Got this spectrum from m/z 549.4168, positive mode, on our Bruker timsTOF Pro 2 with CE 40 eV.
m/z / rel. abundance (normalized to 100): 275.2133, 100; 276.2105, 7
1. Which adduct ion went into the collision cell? [2M+H]+
2. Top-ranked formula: C17H26N2O
3. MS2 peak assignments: 275.2133 C17H27N2O+
